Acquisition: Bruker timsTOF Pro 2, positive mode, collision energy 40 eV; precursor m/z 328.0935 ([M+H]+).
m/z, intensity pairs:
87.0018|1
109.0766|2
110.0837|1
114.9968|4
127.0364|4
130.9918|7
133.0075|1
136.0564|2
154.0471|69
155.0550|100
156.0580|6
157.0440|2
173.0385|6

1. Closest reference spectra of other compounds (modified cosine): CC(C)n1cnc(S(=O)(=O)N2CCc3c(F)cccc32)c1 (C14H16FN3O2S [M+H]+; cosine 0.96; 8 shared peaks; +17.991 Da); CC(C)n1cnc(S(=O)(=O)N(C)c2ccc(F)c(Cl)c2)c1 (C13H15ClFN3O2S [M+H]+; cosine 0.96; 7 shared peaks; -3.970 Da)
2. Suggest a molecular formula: C14H15F2N3O2S
3. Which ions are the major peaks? 154.0471 C8H6F2N+, 130.9918 C3H3N2O2S+, 127.0364 C7H5F2+
4. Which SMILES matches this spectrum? CC(C)n1cnc(S(=O)(=O)N2CCc3c(F)cc(F)cc32)c1
